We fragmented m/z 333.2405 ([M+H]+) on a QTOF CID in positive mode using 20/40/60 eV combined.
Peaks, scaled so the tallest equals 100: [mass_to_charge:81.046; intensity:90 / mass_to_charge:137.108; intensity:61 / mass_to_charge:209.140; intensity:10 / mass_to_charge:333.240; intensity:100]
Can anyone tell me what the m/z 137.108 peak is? C8H13N2+
Predicted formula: C17H28N6O
Q: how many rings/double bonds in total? 7
Functional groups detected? alcohol; tertiary amine; piperidine; pyrazole
Which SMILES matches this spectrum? C1CCC(O)(Cc2nncn2C)CN1Cc1cnn(C(C)(C)C)c1
